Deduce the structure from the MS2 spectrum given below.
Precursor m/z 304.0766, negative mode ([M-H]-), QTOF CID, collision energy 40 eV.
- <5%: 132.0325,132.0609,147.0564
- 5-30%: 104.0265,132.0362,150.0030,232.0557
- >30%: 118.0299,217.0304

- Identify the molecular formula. C14H15N3O3S
- Elucidated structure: COc1ccc(-c2nnc(N3CCCC3C(=O)O)s2)cc1
